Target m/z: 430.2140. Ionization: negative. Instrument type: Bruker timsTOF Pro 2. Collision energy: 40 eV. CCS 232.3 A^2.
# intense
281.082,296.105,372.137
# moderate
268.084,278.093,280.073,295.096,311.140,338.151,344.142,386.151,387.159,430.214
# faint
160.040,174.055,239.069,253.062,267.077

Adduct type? [M-H]-. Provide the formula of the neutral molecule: C26H29N3O3. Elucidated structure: CCCOc1ccc(C=Cc2nc3c(c(=O)[nH]2)CN(Cc2ccccc2)CC3)cc1OC.
